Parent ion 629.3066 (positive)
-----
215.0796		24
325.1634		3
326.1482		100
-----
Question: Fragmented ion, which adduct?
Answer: [2M+Na]+
Question: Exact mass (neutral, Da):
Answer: 303.1583
Question: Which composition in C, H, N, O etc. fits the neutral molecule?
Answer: C16H21N3O3
Question: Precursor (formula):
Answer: C32H42N6NaO6+
Question: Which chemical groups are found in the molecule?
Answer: amide; furan; pyrimidine
Question: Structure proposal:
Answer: Cc1nc(C(C)(C)C)[nH]c(=O)c1C(=O)N(C)Cc1ccco1
Question: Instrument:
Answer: Bruker timsTOF Pro 2
Question: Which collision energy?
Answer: 20/40/60 eV combined
Question: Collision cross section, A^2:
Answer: 256.2
